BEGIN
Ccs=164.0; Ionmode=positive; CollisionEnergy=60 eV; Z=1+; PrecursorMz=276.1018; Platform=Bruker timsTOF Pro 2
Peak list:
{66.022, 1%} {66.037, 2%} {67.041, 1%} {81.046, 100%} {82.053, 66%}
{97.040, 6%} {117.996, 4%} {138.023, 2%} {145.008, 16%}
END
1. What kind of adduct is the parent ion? [M+H]+
2. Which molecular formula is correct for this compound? C10H17N3O4S
3. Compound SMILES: CCOC(=O)C(C)N(C)S(=O)(=O)c1cnn(C)c1
